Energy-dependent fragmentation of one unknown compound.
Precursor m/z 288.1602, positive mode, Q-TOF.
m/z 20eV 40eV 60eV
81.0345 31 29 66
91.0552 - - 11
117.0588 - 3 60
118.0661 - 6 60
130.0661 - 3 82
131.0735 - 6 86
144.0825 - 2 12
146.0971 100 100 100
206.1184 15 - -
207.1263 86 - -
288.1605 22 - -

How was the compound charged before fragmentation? [M+H]+
Interpreted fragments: 207.1263 C12H17NO2+, 206.1184 C12H16NO2+, 146.0971 C10H12N+, 144.0825 C10H10N+, 131.0735 C9H9N+, 130.0661 C9H8N+, 118.0661 C8H8N+, 117.0588 C8H7N+
What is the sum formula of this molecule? C17H21NO3
Report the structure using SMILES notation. CC1Cc2ccccc2N1CC(O)COCc1ccco1
